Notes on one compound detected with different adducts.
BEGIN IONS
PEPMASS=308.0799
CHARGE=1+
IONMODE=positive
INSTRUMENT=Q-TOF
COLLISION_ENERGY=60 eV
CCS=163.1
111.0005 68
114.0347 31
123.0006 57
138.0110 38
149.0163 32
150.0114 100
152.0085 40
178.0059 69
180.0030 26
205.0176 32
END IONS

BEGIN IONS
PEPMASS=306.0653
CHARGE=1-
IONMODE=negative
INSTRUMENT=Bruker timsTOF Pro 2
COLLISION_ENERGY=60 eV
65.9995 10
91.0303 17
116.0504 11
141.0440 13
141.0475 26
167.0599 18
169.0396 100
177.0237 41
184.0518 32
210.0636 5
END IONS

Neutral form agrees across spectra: 307.0726 from 308.0799 as [M+H]+, 307.0726 from 306.0653 as [M-H]-.
So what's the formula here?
C14H14ClN3O3
Identify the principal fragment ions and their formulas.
from the [M-H]- precursor, 184.0518 C10H6N3O-, 177.0237 C9H6ClN2-, 65.9995 C3NO-
Structure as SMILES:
COC(=O)C(C)NC(=O)c1c[nH]nc1-c1ccccc1Cl
